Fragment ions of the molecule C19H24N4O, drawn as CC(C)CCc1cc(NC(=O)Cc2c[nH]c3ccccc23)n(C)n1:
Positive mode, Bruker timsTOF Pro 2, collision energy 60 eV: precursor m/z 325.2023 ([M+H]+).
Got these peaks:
194.129 25.5 (C10H16N3O+)
137.059 25.0 (C6H7N3O+)
136.051 22.2 (C6H6N3O+)
130.066 100.0 (C9H8N+)
124.051 45.1 (C5H6N3O+)
122.035 19.0 (C5H4N3O+)
111.079 17.8
98.072 22.5 (C4H8N3+)
CCS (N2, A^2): 186.1
